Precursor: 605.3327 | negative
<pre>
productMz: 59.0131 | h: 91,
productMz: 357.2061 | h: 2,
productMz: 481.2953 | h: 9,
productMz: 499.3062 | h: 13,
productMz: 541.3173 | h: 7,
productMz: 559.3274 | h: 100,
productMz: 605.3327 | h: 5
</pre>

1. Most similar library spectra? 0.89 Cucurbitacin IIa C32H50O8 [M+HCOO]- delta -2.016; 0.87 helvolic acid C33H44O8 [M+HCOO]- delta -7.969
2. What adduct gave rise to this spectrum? [M+HCOO]-
3. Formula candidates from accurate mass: C32H48O8 (-0.8 ppm), C23H50FN4O8P (-0.9 ppm), C24H49FN2O11 (+4.4 ppm), C28H52N2O5S2 (+4.9 ppm); 105 CHNOPSFCl formulas within 5 ppm
4. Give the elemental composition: C32H48O8
5. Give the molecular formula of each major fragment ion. 559.3274 C32H47O8-; 499.3062 C30H43O6-; 59.0131 C2H3O2-
6. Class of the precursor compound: Steroids and steroid derivatives
7. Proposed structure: CC12CC(O)C(C(C)(O)C(=O)CCC(C)(C)OC(C)=O)C1(C)CC(=O)C1(C)C3CC(O)C(=O)C(C)(C)C3=CCC12
8. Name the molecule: Dihydrocucurbitacin b
9. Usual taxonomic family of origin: Cucurbitaceae
10. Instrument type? Orbitrap ID-X
11. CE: NCE 15%
